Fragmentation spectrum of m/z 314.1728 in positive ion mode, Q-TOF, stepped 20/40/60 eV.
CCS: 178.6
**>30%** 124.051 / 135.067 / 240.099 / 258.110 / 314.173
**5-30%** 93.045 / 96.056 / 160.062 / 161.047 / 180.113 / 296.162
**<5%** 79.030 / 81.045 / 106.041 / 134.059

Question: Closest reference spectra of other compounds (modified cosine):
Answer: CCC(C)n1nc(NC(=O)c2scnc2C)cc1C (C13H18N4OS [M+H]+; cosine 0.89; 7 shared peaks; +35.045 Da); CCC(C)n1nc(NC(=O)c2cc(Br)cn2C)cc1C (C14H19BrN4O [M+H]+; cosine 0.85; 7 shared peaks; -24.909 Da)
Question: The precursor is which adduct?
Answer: [M+H]+
Question: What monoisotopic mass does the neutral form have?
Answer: 313.1651
Question: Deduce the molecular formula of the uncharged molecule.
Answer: C15H19N7O
Question: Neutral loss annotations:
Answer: H2O (water) to 296.162
Question: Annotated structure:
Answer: CCC(C)n1nc(NC(=O)c2nc3nccc(C)n3n2)cc1C
